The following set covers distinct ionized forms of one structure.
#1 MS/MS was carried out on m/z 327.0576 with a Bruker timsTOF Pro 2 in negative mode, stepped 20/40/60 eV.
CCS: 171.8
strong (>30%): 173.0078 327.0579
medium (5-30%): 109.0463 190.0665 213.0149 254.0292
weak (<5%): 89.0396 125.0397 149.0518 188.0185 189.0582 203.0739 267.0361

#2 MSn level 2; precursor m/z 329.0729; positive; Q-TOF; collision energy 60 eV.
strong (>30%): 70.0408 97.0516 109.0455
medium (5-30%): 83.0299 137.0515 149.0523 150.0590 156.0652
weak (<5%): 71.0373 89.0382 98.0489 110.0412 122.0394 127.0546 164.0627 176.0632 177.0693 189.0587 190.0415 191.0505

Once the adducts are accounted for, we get 328.0649 from 327.0576 as [M-H]-, 328.0656 from 329.0729 as [M+H]+.
formula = C12H13FN4O4S
fragments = from the [M+H]+ precursor, 109.0455 C7H6F+; 70.0408 C2H4N3+
smiles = COC(=O)Cn1cnc(NS(=O)(=O)c2cc(C)cc(F)c2)n1
